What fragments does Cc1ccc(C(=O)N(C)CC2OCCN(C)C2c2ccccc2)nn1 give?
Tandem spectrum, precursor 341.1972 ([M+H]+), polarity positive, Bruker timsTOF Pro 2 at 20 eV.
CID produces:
121.040 / 3 C6H5N2O+, 164.082 / 75 C8H10N3O+, 178.098 / 4 C9H12N3O+, 188.107 / 4 C12H14NO+, 190.123 / 54 C12H16NO+, 266.130 / 30 C16H16N3O+, 268.145 / 4 C16H18N3O+, 341.198 / 100 C19H25N4O2+
Ion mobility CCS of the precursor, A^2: 180.4
